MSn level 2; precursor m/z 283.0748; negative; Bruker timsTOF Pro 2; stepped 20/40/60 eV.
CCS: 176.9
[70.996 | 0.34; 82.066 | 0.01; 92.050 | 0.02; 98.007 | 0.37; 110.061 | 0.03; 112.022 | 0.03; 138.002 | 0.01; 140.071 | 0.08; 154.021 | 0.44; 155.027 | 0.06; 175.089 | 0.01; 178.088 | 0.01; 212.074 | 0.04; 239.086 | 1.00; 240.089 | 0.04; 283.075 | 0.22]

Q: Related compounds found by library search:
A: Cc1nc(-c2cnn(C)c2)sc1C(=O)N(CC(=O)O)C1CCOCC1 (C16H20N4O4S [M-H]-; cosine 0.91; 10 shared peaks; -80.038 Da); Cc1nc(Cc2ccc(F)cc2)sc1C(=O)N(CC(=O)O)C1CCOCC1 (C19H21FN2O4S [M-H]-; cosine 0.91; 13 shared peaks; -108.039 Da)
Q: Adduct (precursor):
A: [M-H]-
Q: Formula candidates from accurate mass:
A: C13H17FN2S2 (+1.3 ppm), C12H16N2O4S (-3.5 ppm), C8H12N8O2S (+5.9 ppm), C7H13F5N2O4 (+8.9 ppm); 42 CHNOPSFCl formulas within 10 ppm
Q: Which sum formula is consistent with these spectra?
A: C12H16N2O4S
Q: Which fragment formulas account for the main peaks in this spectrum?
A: 239.086 C11H15N2O2S-; 154.021 C6H6N2OS-; 98.007 C4H4NS-
Q: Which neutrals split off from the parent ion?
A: CO2 (carbon dioxide) to 239.086
Q: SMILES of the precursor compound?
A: Cc1ncsc1C(=O)N(CC(=O)O)C1CCOCC1
